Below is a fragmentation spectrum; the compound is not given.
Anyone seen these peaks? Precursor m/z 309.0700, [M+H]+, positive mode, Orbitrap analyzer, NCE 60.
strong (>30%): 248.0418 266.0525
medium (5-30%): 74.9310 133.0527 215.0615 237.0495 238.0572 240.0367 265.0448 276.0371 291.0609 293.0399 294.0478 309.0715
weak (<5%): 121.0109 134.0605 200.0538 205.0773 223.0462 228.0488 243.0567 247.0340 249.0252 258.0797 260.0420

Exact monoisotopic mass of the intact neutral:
308.0619
Formula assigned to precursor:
C17H13N2O2S+
For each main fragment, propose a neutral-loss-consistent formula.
294.0478 C16H10N2O2S+; 293.0399 C16H9N2O2S+; 291.0609 C17H11N2OS+; 276.0371 C16H8N2OS+; 266.0525 C15H10N2OS+; 265.0448 C15H9N2OS+; 248.0418 C15H8N2S+; 223.0462 C14H9NS+
Propose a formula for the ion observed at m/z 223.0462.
C14H9NS+
In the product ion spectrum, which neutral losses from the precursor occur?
CH3 (a methyl radical) to 294.0478; H2O (water) to 291.0609
What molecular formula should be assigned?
C17H12N2O2S
Hydrogen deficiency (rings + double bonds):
13
Identify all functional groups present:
methoxy, nitrile, benzene ring, pyridine, thiophene
Structure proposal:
COc1cccc(-c2cc(-c3cccs3)c(C#N)c(=O)[nH]2)c1
